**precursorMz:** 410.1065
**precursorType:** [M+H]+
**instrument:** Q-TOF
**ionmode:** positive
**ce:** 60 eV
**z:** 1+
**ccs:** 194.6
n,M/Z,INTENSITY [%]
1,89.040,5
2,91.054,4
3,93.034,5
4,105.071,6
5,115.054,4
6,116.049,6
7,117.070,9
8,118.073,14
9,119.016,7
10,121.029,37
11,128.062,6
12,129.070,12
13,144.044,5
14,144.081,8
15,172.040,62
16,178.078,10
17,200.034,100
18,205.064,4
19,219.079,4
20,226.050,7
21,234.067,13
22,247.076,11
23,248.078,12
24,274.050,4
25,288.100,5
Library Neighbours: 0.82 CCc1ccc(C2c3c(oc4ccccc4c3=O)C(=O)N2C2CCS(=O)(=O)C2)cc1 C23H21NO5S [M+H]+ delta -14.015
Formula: C22H19NO5S
Name: 2-(1,1-dioxo-1lambda6-thiolan-3-yl)-1-(4-methylphenyl)-1H,2H,3H,9H-chromeno[2,3-c]pyrrole-3,9-dione
Smiles: Cc1ccc(C2c3c(oc4ccccc4c3=O)C(=O)N2C2CCS(=O)(=O)C2)cc1
